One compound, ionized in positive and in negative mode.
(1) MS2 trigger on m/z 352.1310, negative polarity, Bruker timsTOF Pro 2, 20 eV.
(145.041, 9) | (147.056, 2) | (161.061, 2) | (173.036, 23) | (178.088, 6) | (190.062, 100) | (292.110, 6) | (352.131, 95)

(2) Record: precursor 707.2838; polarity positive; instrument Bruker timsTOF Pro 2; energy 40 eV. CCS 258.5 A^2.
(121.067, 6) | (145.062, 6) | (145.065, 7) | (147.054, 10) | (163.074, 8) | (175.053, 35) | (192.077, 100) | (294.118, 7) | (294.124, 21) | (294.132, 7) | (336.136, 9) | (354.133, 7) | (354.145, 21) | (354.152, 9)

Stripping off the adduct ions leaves 353.1383 from 352.1310 as [M-H]-; 353.1383 from 707.2838 as [2M+H]+.
formula: C19H19N3O4
fragments: from the [M-H]- precursor, 292.110 C17H14N3O2-; 190.062 C9H8N3O2-; 178.088 C10H12NO2-; 173.036 C9H5N2O2-; 145.041 C8H5N2O-
smiles: Cc1ccccc1C(CC(=O)O)NC(=O)Cn1c(=O)[nH]c2ccccc21
